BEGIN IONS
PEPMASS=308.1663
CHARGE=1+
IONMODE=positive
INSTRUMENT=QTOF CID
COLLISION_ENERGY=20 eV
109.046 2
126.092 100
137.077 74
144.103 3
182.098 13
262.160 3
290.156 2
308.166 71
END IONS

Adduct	[M+H]+
Formula	C17H22FNO3
Fragments	182.098 C10H13FNO+, 137.077 C9H10F+, 126.092 C7H12NO+
Smiles	c1c(F)cccc1C(C)(C)C(=O)NC1CCC(C(=O)O)CC1
